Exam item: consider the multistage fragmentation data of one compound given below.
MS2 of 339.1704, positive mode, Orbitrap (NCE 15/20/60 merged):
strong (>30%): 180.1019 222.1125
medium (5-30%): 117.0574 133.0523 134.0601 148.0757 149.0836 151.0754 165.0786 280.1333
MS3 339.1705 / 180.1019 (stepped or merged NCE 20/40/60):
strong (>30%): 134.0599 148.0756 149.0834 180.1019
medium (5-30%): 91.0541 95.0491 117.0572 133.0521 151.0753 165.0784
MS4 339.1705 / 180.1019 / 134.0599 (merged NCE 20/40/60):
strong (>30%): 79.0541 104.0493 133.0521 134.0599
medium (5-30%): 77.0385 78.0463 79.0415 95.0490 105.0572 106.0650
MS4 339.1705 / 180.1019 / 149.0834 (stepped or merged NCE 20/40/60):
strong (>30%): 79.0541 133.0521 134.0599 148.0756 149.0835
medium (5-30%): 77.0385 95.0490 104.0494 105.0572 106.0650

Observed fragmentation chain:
C20H23N2O3+, minus C10H9NO gives C10H14NO2+, minus C2H6O gives C8H8NO+
C20H23N2O3+, minus C10H9NO gives C10H14NO2+, minus CH3O gives C9H11NO+
- What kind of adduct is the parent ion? [M+H]+
- Empirical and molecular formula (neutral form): C20H22N2O3
- Translate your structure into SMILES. c12ccccc1[nH]cc2C(CNC(C)=O)c1cccc(OC)c1OC
